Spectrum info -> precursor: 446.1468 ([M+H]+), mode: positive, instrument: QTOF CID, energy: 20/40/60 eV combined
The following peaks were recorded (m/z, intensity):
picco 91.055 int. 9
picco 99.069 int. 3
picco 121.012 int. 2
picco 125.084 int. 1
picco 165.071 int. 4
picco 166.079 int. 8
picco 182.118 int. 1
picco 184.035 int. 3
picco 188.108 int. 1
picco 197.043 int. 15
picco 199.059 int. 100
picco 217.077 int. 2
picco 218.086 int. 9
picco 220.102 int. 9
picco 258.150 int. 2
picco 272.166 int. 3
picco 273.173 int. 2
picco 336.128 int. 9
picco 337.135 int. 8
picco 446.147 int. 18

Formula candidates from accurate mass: C23H27NO4S2 (+3.1 ppm), C17H30Cl2FN3O3S (+5.9 ppm), C18H27F4NO3S2 (+6.0 ppm), C20H26Cl2F5N (+7.4 ppm); 235 CHNOPSFCl formulas within 10 ppm
Anyone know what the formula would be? C23H27NO4S2
What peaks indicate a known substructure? 91.055 = benzyl/tropylium
Annotated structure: N(CC1CCCO1)(C(=O)C(Sc1ccccc1)c1ccccc1)C1CCS(=O)(=O)C1
